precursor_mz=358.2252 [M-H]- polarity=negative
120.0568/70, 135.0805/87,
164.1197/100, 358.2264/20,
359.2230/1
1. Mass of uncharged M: 359.2321
2. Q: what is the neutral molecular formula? C19H29N5O2
3. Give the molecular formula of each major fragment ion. 164.1197 C9H14N3-; 135.0805 C9H11O-; 120.0568 C6H6N3-
4. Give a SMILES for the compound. CCN(CC)c1ccc(NC(=O)NC2CCN(C(=O)C3CC3)CC2)cn1
5. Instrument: Bruker timsTOF Pro 2
6. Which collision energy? 20/40/60 eV combined
7. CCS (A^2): 206.8
